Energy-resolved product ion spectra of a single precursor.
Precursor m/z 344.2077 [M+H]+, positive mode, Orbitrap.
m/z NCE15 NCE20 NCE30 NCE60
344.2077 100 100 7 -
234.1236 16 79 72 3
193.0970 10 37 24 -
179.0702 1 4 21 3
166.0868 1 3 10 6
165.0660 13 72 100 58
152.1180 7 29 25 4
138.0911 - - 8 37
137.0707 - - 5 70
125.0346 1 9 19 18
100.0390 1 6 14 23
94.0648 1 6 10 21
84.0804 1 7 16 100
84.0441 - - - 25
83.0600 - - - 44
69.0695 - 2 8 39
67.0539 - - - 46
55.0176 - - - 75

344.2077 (C18H26N5O2+) rules the low-energy spectrum, and 84.0804 (C5H10N+) rules the high-energy one.
Determine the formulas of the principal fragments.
234.1236 C12H16N3O2+; 193.0970 C10H13N2O2+; 179.0702 C8H9N3O2+; 165.0660 C8H9N2O2+; 152.1180 C8H14N3+; 138.0911 C8H12NO+; 137.0707 C7H9N2O+; 125.0346 C5H5N2O2+
Elemental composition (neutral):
C18H25N5O2
Resolved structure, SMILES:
O=C(CCc1nc(C2CCCC2)no1)N1CCC(n2cccn2)CC1
